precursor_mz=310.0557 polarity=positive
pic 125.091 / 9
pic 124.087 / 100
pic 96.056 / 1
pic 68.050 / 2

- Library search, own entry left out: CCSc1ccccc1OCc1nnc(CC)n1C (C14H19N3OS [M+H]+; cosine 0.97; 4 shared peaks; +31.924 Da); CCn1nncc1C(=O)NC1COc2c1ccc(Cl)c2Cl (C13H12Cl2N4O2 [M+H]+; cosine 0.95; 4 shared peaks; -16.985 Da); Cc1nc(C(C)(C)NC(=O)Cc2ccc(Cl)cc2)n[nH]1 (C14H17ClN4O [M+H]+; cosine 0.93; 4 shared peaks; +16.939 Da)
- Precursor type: [M+H]+
- Anyone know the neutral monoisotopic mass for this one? 309.0477
- Top-ranked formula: C13H16BrN3O
- Assign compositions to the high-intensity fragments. 124.087 C6H10N3+
- What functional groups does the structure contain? benzene ring; aryl bromide
- Predicted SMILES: CCc1nnc(COc2ccc(Br)cc2C)n1C
- MS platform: Bruker timsTOF Pro 2
- CE: 60 eV
- Collision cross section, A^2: 167.7
